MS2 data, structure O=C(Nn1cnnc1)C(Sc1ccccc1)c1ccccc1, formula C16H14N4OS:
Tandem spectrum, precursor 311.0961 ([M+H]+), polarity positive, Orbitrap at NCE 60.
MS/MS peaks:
m/z (Th): 43.0289, 53.0383, 70.0396, 77.0382, 84.0427, 95.0487, 104.0491, 105.0443, 109.0102, 173.0819
relative abundance: 2, 3, 100, 16, 3, 32, 37, 12, 2, 4
annotation: -, -, C2H4N3+, C6H5+, C2H4N4+, -, C7H6N+, -, C6H5S+, C9H9N4+
